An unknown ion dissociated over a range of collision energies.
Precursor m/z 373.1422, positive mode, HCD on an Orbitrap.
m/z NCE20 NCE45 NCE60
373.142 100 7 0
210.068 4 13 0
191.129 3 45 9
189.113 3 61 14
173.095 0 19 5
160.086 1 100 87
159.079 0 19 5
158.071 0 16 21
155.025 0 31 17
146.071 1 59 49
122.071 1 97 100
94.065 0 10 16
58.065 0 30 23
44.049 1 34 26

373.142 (C19H22ClN4O2+) rules the low-energy spectrum, and 122.071 (C6H8N3+) rules the high-energy one.
adduct	[M+H]+
fragments	210.068 C11H13ClNO+, 191.129 C10H15N4+, 189.113 C10H13N4+, 173.095 C10H11N3+, 160.086 C9H10N3+, 159.079 C9H9N3+, 158.071 C9H8N3+, 155.025 C8H8ClO+
formula	C19H21ClN4O2
smiles	Cc1cc(OCC(=O)N2CC3CN(c4ncccn4)CC3C2)ccc1Cl
